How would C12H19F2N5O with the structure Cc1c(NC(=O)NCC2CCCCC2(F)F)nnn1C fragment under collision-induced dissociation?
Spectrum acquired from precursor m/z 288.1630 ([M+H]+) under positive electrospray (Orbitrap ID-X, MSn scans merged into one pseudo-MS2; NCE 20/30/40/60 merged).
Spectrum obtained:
strong (>30%): 56.049 85.076 139.061 168.088 288.163
medium (5-30%): 42.034 44.049 70.029 83.060 93.070 111.055 150.109 156.088 248.151 268.157
weak (<5%): 91.054
